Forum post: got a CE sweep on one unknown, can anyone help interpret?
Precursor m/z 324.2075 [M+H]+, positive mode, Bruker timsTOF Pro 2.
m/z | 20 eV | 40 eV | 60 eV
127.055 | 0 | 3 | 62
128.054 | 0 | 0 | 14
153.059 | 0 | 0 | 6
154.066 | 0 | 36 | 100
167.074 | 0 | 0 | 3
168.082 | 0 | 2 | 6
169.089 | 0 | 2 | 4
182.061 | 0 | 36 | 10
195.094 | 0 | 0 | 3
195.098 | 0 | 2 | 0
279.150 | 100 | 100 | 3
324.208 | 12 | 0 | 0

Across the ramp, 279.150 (C18H19N2O+) is the base peak at the low end and 154.066 (C11H8N+) at the high end.
FRAGMENTS: 279.150 C18H19N2O+, 182.061 C12H8NO+, 154.066 C11H8N+
FORMULA: C20H25N3O
SMILES: CN(C)CC1CCCCN1C(=O)c1cncc(-c2ccccc2)c1
NAME: dimethyl({[1-(5-phenylpyridine-3-carbonyl)piperidin-2-yl]methyl})amine
